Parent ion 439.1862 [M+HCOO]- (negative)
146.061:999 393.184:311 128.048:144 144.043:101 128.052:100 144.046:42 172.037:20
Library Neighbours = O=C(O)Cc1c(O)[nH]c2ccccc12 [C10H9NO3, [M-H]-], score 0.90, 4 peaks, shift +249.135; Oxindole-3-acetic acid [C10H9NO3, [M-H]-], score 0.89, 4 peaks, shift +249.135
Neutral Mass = 394.1893
Candidate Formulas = C23H26N2O4 (-3.2 ppm), C13H30ClF3N6S (-3.4 ppm), C19H30N4OS2 (+4.8 ppm); 91 CHNOPSFCl formulas within 10 ppm
Formula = C23H26N2O4
Fragments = 393.184 C23H25N2O4-, 146.061 C9H8NO-, 144.046 C9H6NO-, 128.052 C9H6N-
Smiles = O=C1CC(C(=O)NCc2ccc(COC3CCOCC3)cc2)c2ccccc2N1
Instrument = Bruker timsTOF Pro 2
Collision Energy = 40 eV
Ccs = 203.4
